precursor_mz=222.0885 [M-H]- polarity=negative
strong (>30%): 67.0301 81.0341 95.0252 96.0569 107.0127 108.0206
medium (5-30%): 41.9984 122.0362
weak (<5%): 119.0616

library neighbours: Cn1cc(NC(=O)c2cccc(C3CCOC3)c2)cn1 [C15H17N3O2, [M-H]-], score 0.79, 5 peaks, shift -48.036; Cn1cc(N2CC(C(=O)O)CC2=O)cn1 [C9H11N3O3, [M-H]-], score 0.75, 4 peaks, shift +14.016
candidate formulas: C10H13N3O3 (+0.4 ppm), C8H15F2N3S (+1.4 ppm), C5H14ClN7O (+4.2 ppm), C7H14FN3O4 (-4.7 ppm)
formula: C10H13N3O3
fragments: 122.0362 C5H4N3O-; 119.0616 C7H7N2-; 108.0206 C4H2N3O-; 107.0127 C4HN3O-; 96.0569 C4H6N3-; 81.0341 C5H5O-; 67.0301 C3H3N2-; 41.9984 CNO-
diagnostic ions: 41.9984 = cyanate
smiles: C1(C(=O)O)CCC(=O)N(c2cnn(C)c2)C1
name: 1-(1-methyl-1H-pyrazol-4-yl)-6-oxopiperidine-3-carboxylic acid
instrument: Orbitrap ID-X
collision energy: 60% (normalized)
